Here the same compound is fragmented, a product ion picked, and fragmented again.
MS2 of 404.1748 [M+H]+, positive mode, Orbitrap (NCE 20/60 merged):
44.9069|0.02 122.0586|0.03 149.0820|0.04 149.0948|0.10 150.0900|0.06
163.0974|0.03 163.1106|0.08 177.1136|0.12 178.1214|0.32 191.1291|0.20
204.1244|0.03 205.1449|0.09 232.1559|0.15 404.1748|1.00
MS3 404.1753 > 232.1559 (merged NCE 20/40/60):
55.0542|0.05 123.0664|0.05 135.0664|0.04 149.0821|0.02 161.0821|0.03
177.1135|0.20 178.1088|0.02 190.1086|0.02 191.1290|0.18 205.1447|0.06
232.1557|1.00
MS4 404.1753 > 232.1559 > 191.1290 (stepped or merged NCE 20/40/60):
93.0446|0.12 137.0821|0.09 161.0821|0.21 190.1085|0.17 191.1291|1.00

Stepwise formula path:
C19H26N5O3S+ -(C7H8O3S)-> C12H18N5+ -(C2H3N)-> C10H15N4+
FORMULA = C19H25N5O3S
SMILES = CCC1CN2C=NC(N3CCN(S(=O)(=O)c4cccc(OC)c4)CC3)=CC2=N1
NAME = 1-{2-ETHYL-2H,3H-IMIDAZO[1,2-C]PYRIMIDIN-7-YL}-4-(3-METHOXYBENZENESULFONYL)PIPERAZINE
